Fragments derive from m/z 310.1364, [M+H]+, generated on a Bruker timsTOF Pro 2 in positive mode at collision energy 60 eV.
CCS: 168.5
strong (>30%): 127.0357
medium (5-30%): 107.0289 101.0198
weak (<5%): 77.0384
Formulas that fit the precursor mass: C7H19ClF3N7O (-0.2 ppm), C15H17F2N3O2 (+0.8 ppm), C18H16FN3O (+4.5 ppm); 31 CHNOPSFCl formulas within 10 ppm
Anyone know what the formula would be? C15H17F2N3O2
Predicted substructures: amide; tertiary amine; benzene ring; aryl fluoride
Proposed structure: Cc1cc(NC(=O)C(C)N(C)Cc2ccc(F)cc2F)on1
